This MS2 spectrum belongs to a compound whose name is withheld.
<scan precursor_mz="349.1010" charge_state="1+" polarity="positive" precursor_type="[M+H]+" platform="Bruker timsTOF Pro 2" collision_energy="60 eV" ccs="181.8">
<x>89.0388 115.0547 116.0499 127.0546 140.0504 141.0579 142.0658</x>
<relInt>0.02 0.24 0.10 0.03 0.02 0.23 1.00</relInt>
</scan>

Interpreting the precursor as [M+H]+ gives M = 349.1010 - 1.0073, i.e. 348.0937 Da.
Searched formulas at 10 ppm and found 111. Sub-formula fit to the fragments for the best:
C13H16N8S2 -0.6 ppm, 100%
C18H10F2N6 +0.6 ppm, 100%
C20H16N2O2S +1.4 ppm, 100%
C12H12N8O5 +1.9 ppm, 100%
Fragment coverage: C20H16N2O2S equals C13H16N8S2. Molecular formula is C20H16N2O2S (+1.4 ppm, RDBE 14).
My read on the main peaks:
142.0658 C10H8N+, loss of C10H9NO2S
141.0579 C10H7N+, loss of C10H10NO2S
Formula C20H16N2O2S - structure O=S(=O)(NCc1cccc2cccnc12)c1ccc2ccccc2c1.
